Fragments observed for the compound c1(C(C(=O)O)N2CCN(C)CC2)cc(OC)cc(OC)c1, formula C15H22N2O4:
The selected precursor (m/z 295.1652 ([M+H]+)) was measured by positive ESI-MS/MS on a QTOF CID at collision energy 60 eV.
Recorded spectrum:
**DOMINANT (> 30 %)** 77.039, 78.046, 91.055, 92.026, 96.058, 108.058, 109.029, 124.052, 139.076
**INTERMEDIATE (5–30 %)** 94.042, 101.108, 151.076
Ion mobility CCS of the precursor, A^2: 170.5
